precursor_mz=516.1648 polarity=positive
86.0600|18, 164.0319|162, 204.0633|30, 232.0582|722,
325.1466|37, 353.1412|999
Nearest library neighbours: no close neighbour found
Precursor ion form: [M+H]+
Suggest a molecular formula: C27H25ClF3N3O2
Elemental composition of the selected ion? C27H26ClF3N3O2+
What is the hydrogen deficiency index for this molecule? 15
functional_groups: amide; nitrile; benzene ring; pyridine; trifluoromethyl; aryl chloride
Compound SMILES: CC(NC(=O)C(C)(C)Oc1ccc(C(F)(F)F)cn1)C(Cc1ccc(Cl)cc1)c1cccc(C#N)c1
MS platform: Orbitrap ID-X
Which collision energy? NCE 15%
